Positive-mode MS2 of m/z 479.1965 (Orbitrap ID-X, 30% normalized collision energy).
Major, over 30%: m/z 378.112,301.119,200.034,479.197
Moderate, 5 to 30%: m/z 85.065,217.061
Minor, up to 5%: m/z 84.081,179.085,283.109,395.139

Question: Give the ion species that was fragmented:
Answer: [M+H]+
Question: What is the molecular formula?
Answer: C30H26N2O4
Question: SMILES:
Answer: O=C(NCC1CCCO1)c1cccc(N2C(=O)C3C4c5ccccc5C(c5ccccc54)C3C2=O)c1
